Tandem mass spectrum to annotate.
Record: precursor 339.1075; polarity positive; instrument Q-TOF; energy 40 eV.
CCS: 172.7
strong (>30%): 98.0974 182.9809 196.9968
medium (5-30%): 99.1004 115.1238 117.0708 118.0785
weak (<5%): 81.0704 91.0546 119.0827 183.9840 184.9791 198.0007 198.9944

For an [M+H]+ ion, the uncharged species has mass 339.1075 - 1.0073 = 338.1002 Da.
Elemental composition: C16H23BrN2O, +2.5 ppm, RDBE 6.
Key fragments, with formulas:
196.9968 C9H10Br+, loss of C7H14N2O
182.9809 C8H8Br+, loss of C8H16N2O
118.0785 C9H10+, loss of C7H14BrN2O
117.0708 C9H9+, loss of C7H15BrN2O
115.1238 C6H15N2+, loss of C10H9BrO
98.0974 C6H12N+, loss of C10H12BrNO
The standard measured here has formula C16H23BrN2O and structure Cc1cc(CCC(=O)N2CCC(N)CC2C)ccc1Br.
